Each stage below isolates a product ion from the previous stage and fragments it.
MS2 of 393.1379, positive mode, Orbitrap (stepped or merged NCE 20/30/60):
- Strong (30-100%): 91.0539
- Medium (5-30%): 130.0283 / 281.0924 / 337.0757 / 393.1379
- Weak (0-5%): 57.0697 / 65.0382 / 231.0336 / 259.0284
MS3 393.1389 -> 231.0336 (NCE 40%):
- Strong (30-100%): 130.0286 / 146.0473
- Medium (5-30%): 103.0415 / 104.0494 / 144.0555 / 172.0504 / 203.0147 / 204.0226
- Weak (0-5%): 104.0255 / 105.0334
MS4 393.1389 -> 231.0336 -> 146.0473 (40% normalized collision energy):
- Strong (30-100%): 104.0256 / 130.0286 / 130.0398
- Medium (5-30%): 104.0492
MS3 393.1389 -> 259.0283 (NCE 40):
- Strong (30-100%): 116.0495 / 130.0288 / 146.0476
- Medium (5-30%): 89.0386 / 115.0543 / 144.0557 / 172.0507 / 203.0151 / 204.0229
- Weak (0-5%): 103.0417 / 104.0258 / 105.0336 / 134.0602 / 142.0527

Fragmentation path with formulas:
C21H21N4O2S+ -(C11H14O)-> C10H7N4OS+ -(C2HN2S)-> C8H6N2O+
C21H21N4O2S+ -(C10H14)-> C11H7N4O2S+
Which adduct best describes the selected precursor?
[M+H]+
Proposed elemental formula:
C21H20N4O2S
Name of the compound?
2-benzyl-4-[5-(butan-2-ylsulfanyl)-1,3,4-oxadiazol-2-yl]-1,2-dihydrophthalazin-1-one
Elucidated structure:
CCC(C)Sc1nnc(-c2nn(Cc3ccccc3)c(=O)c3ccccc23)o1
